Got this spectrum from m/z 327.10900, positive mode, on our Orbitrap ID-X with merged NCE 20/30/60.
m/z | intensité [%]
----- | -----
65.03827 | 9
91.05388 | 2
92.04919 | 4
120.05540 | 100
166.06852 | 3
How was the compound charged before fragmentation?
[M+H]+
What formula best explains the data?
C16H14N4O4
Q: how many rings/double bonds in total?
12
Best-matching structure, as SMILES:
O=C(NC(C(=O)O)n1nnc2ccccc21)OCc1ccccc1
